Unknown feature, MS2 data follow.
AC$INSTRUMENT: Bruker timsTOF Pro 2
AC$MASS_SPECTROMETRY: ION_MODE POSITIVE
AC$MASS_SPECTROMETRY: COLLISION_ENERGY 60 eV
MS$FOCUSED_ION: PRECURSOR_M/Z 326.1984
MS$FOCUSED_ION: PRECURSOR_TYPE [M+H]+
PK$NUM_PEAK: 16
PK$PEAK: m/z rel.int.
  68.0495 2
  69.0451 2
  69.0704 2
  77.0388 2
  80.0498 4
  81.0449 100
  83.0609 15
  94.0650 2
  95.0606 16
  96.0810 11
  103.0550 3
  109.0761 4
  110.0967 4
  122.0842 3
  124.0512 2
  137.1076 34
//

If [M+H]+ is correct, the neutral compound is 326.1984 - 1.0073 = 325.1911 Da.
Got 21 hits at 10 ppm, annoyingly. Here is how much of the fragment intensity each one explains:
C15H24FN5O2 -0.9 ppm, 100%
C16H28N3O2P -2.4 ppm, 100%
C18H23N5O +2.7 ppm, 100%
Tie-break: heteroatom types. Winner C18H23N5O (+2.7 ppm, RDBE 10); runner-up C15H24FN5O2 needs more element kinds.
The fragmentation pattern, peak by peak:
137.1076 C8H13N2+, loss of C10H11N3O
95.0606 C5H7N2+, loss of C13H17N3O
83.0609 C4H7N2+, loss of C14H17N3O
81.0449 C4H5N2+, loss of C14H19N3O
80.0498 C5H6N+, loss of C13H18N4O
Assigned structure CC(C)Cn1ccnc1CNC(=O)NCCc1cccc(C#N)c1; molecular formula C18H23N5O.
